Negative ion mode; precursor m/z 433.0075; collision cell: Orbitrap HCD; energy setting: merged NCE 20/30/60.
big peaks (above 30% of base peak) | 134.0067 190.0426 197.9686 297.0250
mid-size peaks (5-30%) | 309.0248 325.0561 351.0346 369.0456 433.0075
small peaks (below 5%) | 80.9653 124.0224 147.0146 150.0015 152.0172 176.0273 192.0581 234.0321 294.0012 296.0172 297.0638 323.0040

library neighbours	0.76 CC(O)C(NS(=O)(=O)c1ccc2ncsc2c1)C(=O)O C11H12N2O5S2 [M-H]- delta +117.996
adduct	[M-H]-
formula	C19H15ClN2O4S2
groups	carboxylic acid; benzene ring; indole; thiazole; aryl chloride
smiles	O=C(O)CCCc1cc2cc(Cl)ccc2n1S(=O)(=O)c1ccc2ncsc2c1
name	Lanifibranor
